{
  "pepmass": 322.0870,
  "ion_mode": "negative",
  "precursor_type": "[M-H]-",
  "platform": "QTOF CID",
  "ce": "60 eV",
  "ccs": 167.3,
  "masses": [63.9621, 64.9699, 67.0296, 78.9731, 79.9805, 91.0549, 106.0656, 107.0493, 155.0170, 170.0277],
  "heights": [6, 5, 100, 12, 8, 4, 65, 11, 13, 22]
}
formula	C14H17N3O4S
smiles	Cc1cccc(S(=O)(=O)NCCCn2cccn2)c1C(=O)O
